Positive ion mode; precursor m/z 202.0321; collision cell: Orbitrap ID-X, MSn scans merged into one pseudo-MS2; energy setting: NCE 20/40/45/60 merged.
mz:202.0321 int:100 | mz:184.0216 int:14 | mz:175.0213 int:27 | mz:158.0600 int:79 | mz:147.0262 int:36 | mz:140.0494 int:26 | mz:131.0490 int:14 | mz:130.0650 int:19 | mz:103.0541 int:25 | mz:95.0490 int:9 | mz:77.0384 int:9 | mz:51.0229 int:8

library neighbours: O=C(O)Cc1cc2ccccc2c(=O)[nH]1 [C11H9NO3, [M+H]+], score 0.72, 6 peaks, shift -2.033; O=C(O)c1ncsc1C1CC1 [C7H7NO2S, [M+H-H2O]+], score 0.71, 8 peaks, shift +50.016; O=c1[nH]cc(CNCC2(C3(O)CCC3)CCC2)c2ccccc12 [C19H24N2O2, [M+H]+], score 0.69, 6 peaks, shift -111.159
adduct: [M+H-H2O]+
candidate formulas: C11H9NO2S (-0.1 ppm), C5H8F3NO5 (-0.3 ppm), C6H12F3NS2 (-4.3 ppm), C8H7F2NO4 (+4.9 ppm); 6 CHNOPSFCl formulas within 5 ppm
formula: C11H9NO2S
precursor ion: C11H8NOS+
neutral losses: H2O (water) to 184.0216
rdbe: 8
smiles: O=C(O)c1ncsc1Cc1ccccc1
